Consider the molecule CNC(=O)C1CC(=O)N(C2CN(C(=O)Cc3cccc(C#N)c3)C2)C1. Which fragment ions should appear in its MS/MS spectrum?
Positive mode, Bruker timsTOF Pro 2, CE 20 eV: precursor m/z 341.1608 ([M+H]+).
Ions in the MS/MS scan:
big peaks: 143.0816; 169.0978; 181.0976; 199.1079; 341.1616
mid-size peaks: 114.0558; 126.0555; 140.0713; 155.0825; 180.1136; 198.1242
small peaks: 96.0814; 124.0762; 152.0707; 200.0902
